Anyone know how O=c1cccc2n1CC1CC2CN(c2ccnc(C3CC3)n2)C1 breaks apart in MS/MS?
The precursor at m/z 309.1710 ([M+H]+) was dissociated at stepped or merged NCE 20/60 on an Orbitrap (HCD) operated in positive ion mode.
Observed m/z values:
309.171(100) C18H21N4O+,162.103(36) C9H12N3+,160.076(22) C10H10NO+,150.103(4) C8H12N3+,148.087(5) C8H10N3+,119.060(7) C7H7N2+,82.065(4) C5H8N+
